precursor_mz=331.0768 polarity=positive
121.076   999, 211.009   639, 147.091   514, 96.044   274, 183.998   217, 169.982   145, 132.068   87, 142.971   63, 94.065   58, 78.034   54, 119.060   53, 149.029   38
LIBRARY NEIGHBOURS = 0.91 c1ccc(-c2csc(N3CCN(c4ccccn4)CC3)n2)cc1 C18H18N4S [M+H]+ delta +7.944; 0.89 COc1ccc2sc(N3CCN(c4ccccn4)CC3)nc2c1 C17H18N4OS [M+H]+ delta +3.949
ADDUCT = [M+H]+
FORMULA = C16H15ClN4S
FRAGMENTS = 211.009 C9H8ClN2S+; 147.091 C9H11N2+; 121.076 C7H9N2+
SMILES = Clc1cccc2sc(N3CCN(c4ccccn4)CC3)nc12
INSTRUMENT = Orbitrap ID-X
COLLISION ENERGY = 60% (normalized)
